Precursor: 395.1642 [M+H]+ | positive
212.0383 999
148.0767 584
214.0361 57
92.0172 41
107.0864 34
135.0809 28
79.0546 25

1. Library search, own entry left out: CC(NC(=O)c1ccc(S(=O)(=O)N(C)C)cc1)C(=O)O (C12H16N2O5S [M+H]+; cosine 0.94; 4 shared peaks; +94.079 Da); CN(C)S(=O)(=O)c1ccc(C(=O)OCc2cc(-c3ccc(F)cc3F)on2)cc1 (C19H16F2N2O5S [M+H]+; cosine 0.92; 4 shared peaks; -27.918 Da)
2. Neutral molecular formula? C19H26N2O5S
3. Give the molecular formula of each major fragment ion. 212.0383 C9H10NO3S+; 148.0767 C9H10NO+; 107.0864 C8H11+; 92.0172 C2H6NOS+
4. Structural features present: ester, amide, methoxy, sulfonamide, benzene ring, pyrrolidine
5. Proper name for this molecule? methyl 1-[4-(dimethylsulfamoyl)benzoyl]-octahydro-1H-indole-2-carboxylate
6. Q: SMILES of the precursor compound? COC(=O)C1CC2CCCCC2N1C(=O)c1ccc(S(=O)(=O)N(C)C)cc1
7. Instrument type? Bruker timsTOF Pro 2
8. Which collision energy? 40 eV
9. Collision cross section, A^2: 196.6
